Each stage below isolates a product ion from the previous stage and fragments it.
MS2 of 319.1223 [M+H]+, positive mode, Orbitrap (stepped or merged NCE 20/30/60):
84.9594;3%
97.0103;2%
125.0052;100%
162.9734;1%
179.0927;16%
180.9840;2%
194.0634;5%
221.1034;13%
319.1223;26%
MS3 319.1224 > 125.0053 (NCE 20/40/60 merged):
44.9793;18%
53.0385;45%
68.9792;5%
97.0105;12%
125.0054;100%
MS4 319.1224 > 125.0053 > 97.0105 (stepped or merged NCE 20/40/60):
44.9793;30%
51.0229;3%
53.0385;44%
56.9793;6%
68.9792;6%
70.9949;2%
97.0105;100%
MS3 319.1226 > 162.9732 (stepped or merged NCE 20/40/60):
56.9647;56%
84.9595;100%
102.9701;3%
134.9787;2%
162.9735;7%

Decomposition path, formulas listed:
C15H19N4O2S+ -(C9H14N4O)-> C6H5OS+ -(CO)-> C5H5S+
Q: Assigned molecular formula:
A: C15H18N4O2S
Q: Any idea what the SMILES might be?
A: c1(C)csc(C(=O)N2CCC(n3cc(NC(C)=O)cn3)C2)c1
